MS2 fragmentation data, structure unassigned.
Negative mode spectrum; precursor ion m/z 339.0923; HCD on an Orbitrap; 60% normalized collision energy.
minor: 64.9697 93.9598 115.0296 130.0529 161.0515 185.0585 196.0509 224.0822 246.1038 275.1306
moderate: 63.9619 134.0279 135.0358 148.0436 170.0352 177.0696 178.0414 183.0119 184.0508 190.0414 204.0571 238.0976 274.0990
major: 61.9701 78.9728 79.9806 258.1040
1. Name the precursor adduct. [M-H]-
2. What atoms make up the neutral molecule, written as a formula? C14H17FN4O3S
3. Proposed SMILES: NS(=O)(=O)CC1CCCN(C(=O)c2cc3nc[nH]c3cc2F)C1
